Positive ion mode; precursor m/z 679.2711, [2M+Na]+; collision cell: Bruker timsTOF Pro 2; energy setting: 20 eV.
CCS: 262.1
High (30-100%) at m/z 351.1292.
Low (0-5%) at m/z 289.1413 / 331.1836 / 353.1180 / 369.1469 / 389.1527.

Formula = C16H19F3N2O2
